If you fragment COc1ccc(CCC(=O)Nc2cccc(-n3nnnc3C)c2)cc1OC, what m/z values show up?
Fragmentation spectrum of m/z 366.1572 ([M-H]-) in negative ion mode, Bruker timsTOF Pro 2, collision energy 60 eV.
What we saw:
172.052:441 158.036:390 145.065:999[C10H9O-] 144.055:46[C8H6N3-] 134.038:710 131.060:50 131.049:234[C9H7O-] 130.054:47 115.030:44 107.057:46 107.051:218[C7H7O-] 104.037:130
